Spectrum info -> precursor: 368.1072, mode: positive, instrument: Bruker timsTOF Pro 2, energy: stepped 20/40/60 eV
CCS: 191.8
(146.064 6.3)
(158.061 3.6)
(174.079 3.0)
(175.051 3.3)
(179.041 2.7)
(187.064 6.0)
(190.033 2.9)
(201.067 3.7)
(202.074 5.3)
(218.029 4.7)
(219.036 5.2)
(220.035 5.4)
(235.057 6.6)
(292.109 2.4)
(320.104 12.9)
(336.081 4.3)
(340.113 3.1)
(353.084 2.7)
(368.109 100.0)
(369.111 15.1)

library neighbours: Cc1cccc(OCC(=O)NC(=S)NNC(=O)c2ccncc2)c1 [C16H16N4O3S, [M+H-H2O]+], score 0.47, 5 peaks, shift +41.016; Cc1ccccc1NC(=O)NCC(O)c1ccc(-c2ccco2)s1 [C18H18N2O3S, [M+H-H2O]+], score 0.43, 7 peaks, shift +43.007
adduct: [M+H]+
candidate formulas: C19H17N3O3S (+2.3 ppm), C9H15F6N7S (-4.0 ppm), C12H11F6N7 (+5.2 ppm), C12H19F5NO4P (+7.5 ppm), C16H19Cl2N5O (+8.9 ppm); 117 CHNOPSFCl formulas within 10 ppm
formula: C19H17N3O3S
precursor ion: C19H18N3O3S+
fragments: 340.113 C18H18N3O2S+, 336.081 C18H14N3O2S+
groups: lactam; methoxy; aniline nitrogen; benzene ring; thiazole
smiles: C1(=O)COc2ccc(-c3nc(Nc4ccccc4OC)sc3C)cc2N1
name: 6-{2-[(2-methoxyphenyl)amino]-5-methyl-1,3-thiazol-4-yl}-3,4-dihydro-2H-1,4-benzoxazin-3-one
